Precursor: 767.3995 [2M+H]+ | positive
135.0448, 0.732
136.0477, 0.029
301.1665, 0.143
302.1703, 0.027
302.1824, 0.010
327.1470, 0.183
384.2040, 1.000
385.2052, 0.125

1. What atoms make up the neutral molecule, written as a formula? C20H25N5O3
2. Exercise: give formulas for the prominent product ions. 384.2040 C20H26N5O3+, 301.1665 C16H21N4O2+, 135.0448 C8H7O2+
3. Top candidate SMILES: COc1ccc(C(=O)Nc2c[nH]nc2C2CCCN(C(=O)NC3CC3)C2)cc1
4. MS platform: Bruker timsTOF Pro 2
5. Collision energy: 20/40/60 eV combined
6. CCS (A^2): 288.4
